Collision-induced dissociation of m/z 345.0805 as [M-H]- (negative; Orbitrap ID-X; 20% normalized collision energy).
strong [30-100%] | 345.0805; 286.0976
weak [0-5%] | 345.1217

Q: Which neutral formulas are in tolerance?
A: C9H17F6N2O3P (-0.9 ppm), C11H24ClN2O4PS (-1.5 ppm), C19H14N4OS (-3.1 ppm); 53 CHNOPSFCl formulas within 5 ppm
Q: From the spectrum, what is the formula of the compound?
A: C19H14N4OS
Q: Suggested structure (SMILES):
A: C(=O)(Nc1nncs1)c1cc(-c2ccccc2C)nc2ccccc12
